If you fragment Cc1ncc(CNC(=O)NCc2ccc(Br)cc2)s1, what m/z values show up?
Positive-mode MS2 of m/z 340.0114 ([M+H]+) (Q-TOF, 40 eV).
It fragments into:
major (>30%): 155.028 [C6H7N2OS+]. moderate (5-30%): 88.022 100.022 [C4H6NS+] 112.022 [C5H6NS+] 113.029 [C5H7NS+]. minor (<5%): 168.965 [C7H6Br+].
